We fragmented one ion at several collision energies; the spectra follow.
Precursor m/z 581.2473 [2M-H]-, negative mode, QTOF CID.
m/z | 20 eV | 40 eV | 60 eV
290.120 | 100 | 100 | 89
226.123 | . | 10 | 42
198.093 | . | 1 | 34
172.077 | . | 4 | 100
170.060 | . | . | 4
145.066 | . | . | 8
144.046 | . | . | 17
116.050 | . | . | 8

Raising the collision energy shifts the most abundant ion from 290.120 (C16H17FNO3-) to 172.077 (C11H10NO-).
{"fragments": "290.120 C16H17FNO3-, 226.123 C15H16NO-, 198.093 C13H12NO-, 172.077 C11H10NO-", "formula": "C16H18FNO3", "smiles": "O=C(O)C1CCN(C(=O)C2(Cc3ccccc3F)CC2)C1"}
